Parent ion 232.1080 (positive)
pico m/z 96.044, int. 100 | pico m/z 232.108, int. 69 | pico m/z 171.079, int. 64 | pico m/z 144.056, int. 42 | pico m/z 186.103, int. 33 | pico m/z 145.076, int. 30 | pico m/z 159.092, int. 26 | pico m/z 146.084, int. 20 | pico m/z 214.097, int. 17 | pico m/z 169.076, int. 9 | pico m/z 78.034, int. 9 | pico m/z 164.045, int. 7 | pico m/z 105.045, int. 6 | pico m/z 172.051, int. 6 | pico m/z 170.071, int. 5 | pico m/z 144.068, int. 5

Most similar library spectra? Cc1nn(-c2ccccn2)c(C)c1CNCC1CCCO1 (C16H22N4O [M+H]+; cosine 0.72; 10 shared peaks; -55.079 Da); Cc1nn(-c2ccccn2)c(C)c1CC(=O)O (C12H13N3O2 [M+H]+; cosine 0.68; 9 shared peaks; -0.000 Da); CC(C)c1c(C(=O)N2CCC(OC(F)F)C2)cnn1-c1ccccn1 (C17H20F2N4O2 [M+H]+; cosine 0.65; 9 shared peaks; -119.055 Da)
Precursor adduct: [M+H]+
Chemical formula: C12H13N3O2
Precursor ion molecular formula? C12H14N3O2+
Interpreted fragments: 186.103 C11H12N3+; 171.079 C10H9N3+; 144.056 C8H6N3+
What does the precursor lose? CH2O2 (formic acid (or H2O + CO)) to 186.103
Please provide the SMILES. CC(C)c1cc(C(=O)O)nn1-c1ccccn1
Which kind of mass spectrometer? Orbitrap ID-X
CE: 45% (normalized)
